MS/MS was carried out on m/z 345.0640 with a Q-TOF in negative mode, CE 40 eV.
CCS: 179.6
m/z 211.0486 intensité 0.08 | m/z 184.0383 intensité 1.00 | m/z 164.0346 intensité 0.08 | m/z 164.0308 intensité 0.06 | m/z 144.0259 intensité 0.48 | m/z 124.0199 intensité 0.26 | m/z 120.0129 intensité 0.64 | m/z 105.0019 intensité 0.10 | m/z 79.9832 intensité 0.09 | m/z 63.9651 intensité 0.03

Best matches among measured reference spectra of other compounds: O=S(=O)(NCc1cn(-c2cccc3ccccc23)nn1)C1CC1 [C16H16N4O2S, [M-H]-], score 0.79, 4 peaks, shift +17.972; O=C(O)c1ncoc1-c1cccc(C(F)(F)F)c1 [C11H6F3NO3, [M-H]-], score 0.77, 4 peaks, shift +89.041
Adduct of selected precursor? [M-H]-
Elemental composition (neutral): C13H13F3N4O2S
Major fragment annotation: 211.0486 C10H6F3N2-; 120.0129 C3H6NO2S-; 105.0019 C3H5O2S-
Q: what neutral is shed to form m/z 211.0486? C3H6N2O2S
Ring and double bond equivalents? 8
Structure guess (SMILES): O=S(=O)(NCc1cn(-c2ccccc2C(F)(F)F)nn1)C1CC1
Compound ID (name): N-({1-[2-(trifluoromethyl)phenyl]-1H-1,2,3-triazol-4-yl}methyl)cyclopropanesulfonamide
